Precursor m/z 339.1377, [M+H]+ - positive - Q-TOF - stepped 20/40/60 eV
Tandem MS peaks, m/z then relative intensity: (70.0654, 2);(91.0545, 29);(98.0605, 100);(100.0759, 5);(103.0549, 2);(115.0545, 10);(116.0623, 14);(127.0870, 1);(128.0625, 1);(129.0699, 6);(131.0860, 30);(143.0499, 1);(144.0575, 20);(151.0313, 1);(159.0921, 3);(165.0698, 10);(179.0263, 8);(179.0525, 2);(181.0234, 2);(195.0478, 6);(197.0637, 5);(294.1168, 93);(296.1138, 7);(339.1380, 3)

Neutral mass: 338.1300. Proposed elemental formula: C16H22N2O4S. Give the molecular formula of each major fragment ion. 294.1168 C15H20NO3S+, 131.0860 C10H11+, 116.0623 C9H8+, 98.0605 C5H8NO+, 91.0545 C7H7+. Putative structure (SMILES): CC1OCCN(S(=O)(=O)c2ccc3c(c2)CCCC3)C1C(N)=O.
